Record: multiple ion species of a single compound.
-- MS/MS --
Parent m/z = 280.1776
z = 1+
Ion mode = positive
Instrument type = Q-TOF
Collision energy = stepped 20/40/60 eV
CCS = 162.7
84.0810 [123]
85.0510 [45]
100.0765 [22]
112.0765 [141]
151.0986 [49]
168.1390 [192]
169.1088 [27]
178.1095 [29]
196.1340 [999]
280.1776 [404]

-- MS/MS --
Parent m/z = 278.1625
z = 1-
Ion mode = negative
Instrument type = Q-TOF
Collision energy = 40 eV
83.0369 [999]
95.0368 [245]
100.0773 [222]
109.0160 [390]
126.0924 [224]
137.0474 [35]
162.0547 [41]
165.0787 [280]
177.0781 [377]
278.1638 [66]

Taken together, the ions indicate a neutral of 279.1703 from 280.1776 as [M+H]+; 279.1698 from 278.1625 as [M-H]-.
{"formula": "C13H21N5O2", "fragments": "from the [M-H]- precursor, 177.0781 C8H9N4O-, 165.0787 C7H9N4O-, 109.0160 C3HN4O-, 95.0368 C3H3N4-, 83.0369 C2H3N4-", "smiles": "C(=O)(N1CCCC(C(=O)Nc2nnc[nH]2)C1)C(C)(C)C"}
